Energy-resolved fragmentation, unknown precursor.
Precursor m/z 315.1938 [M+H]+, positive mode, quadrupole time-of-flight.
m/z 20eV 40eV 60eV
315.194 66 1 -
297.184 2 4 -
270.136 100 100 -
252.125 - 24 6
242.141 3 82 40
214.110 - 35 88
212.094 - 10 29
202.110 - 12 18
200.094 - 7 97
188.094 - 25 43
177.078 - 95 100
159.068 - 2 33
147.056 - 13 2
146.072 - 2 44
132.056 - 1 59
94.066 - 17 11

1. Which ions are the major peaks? 270.136 C14H16N5O+; 252.125 C14H14N5+; 242.141 C13H16N5+; 214.110 C11H12N5+; 212.094 C11H10N5+; 202.110 C10H12N5+; 200.094 C10H10N5+; 188.094 C9H10N5+
2. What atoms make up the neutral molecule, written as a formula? C16H22N6O
3. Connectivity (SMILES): CCNC(=O)C1CCCN(c2ccc(-n3ccc(C)n3)nn2)C1
